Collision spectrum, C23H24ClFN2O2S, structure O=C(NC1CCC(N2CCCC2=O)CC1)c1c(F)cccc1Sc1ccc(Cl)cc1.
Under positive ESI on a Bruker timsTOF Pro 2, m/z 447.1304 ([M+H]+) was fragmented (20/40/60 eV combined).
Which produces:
```
mz=79.0543 int=4 C6H7+
mz=81.0700 int=16 C6H9+
mz=86.0602 int=63 C4H8NO+
mz=124.0763 int=5
mz=166.1235 int=100
mz=216.9879 int=9
mz=230.0200 int=5
mz=244.9828 int=9 C13H6ClOS+
mz=264.9893 int=57 C13H7ClFOS+
mz=362.0779 int=4 C19H18ClFNOS+
mz=447.1311 int=31 C23H25ClFN2O2S+
```
Collision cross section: 197.3
